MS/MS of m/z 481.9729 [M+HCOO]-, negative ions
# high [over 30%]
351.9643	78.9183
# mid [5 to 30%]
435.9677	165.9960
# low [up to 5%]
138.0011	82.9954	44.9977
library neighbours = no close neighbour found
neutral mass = 436.9755
formula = C18H16BrNO3S2
smiles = COc1ccc(Br)c(C(=O)NCC(O)(c2ccsc2)c2cccs2)c1
instrument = Orbitrap ID-X
collision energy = stepped or merged NCE 15/20/60
